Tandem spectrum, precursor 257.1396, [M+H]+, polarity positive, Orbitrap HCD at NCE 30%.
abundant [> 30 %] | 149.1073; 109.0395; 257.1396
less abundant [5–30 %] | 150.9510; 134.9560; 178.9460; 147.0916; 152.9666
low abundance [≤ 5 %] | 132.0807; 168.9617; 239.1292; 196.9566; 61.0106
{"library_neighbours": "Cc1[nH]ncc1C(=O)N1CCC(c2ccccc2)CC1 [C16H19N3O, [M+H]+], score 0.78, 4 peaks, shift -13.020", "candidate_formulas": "C14H16N4O (-0.3 ppm), C6H18ClFN8 (-1.5 ppm), C9H16F4N4 (+4.7 ppm), C13H20O5 (+4.9 ppm); 7 CHNOPSFCl formulas within 5 ppm", "formula": "C14H16N4O", "fragments": "149.1073 C9H13N2+, 147.0916 C9H11N2+, 109.0395 C5H5N2O+", "smiles": "Cc1[nH]ncc1C(=O)N1CCCC1c1cccnc1"}
